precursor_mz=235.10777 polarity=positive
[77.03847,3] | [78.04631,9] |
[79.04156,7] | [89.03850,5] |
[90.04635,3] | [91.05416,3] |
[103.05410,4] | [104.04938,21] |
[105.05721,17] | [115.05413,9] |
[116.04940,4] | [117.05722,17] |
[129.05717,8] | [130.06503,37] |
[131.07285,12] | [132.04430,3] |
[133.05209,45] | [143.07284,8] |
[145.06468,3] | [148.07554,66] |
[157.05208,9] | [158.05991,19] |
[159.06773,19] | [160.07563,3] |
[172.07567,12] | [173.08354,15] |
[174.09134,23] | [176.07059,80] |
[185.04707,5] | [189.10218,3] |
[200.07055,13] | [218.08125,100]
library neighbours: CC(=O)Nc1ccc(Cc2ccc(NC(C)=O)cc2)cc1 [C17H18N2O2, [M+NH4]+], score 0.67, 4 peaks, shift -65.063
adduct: [M+H]+
candidate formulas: C12H14N2O3 (+0.2 ppm), C7H15ClN6O (+3.9 ppm), C6H15N6O2P (+4.6 ppm), C9H15FN2O4 (-4.7 ppm); 5 CHNOPSFCl formulas within 5 ppm
formula: C12H14N2O3
precursor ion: C12H15N2O3+
fragments: 218.08125 C12H12NO3+, 176.07059 C10H10NO2+, 174.09134 C11H12NO+, 159.06773 C10H9NO+, 148.07554 C9H10NO+, 133.05209 C8H7NO+, 130.06503 C9H8N+, 104.04938 C7H6N+
neutral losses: H3N (ammonia) to 218.08125
diagnostic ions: 130.06503 = indolylmethyl (quinolinium)
class: Organoheterocyclic compounds > Indoles and derivatives
np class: Amino acids and Peptides > Small peptides > Aminoacids
smiles: COc1ccc2[nH]cc(CC(N)C(=O)O)c2c1
name: 5-Methoxy-dl-tryptophan
instrument: Orbitrap ID-X, MSn scans merged into one pseudo-MS2
collision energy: stepped or merged NCE 15/20/40/60
